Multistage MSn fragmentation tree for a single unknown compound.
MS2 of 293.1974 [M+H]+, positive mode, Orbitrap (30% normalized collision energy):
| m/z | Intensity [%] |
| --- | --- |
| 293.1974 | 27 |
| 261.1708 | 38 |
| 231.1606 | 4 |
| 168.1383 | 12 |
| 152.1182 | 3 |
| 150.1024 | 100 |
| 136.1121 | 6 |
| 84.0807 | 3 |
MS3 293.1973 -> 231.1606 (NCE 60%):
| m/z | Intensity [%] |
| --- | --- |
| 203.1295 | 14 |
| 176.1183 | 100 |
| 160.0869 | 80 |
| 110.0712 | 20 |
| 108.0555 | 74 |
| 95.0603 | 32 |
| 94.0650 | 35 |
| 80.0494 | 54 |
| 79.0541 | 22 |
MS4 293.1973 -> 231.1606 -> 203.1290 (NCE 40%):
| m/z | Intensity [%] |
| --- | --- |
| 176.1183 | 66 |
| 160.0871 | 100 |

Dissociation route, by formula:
C15H25N4O2+ -(C2H6O2)-> C13H19N4+ -(C2H4)-> C11H15N4+
What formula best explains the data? C15H24N4O2
Elucidated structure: COC1CCCN(C2CCCN(c3cnn(C)c3)C2=O)C1
